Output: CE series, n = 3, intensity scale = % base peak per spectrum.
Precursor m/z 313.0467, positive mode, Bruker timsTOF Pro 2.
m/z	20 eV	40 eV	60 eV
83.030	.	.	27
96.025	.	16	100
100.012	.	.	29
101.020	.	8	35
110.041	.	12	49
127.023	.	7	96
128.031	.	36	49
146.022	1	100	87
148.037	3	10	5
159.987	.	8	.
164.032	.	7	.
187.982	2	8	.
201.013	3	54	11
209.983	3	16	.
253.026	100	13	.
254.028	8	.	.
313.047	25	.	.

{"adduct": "[M+H]+", "fragments": "253.026 C8H8F3N2O2S+; 209.983 C6H3F3NO2S+; 201.013 C7H6FN2O2S+; 146.022 C6H3F3N+; 128.031 C6H4F2N+", "formula": "C10H11F3N2O4S", "smiles": "CN(CCC(=O)O)S(=O)(=O)c1cccnc1C(F)(F)F"}
